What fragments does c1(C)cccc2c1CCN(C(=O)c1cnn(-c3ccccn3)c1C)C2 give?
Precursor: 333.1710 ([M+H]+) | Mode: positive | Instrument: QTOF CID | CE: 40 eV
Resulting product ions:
intense	186.0669 [C10H8N3O+]
moderate	78.0351 [C5H4N+]	131.0867 [C10H11+]	145.0405 [C8H5N2O+]	156.0817 [C11H10N+]
faint	91.0555 [C7H7+]	119.0613	174.0926 [C11H12NO+]
CCS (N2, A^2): 183.8
